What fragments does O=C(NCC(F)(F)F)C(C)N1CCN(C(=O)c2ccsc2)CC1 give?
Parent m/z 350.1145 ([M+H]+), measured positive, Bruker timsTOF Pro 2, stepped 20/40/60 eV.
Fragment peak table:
mz,intensity,formula
82.996,72,
110.990,999,
113.108,24,C6H13N2+
154.032,41,C7H8NOS+
180.048,51,C9H10NOS+
223.090,242,C11H15N2OS+
307.073,20,C12H14F3N2O2S+
350.115,423,C14H19F3N3O2S+
CCS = 182.1
